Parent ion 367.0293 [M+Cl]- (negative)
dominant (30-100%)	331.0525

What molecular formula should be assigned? C13H17ClN2O4S. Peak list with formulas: 331.0525 C13H16ClN2O4S-. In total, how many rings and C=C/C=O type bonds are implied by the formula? 6. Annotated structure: CC1CCC(NS(=O)(=O)c2ccc(Cl)c([N+](=O)[O-])c2)CC1. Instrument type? Orbitrap ID-X. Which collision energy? NCE 15%.
